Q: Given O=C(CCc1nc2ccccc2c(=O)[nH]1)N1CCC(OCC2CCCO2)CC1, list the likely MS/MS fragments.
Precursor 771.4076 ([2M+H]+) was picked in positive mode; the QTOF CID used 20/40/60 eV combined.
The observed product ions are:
strong (>30%): 186.149 [C10H20NO2+] 201.066 [C11H9N2O2+] 386.206 [C21H28N3O4+]
medium (5-30%): 84.081 [C5H10N+]
Collision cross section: 270.3
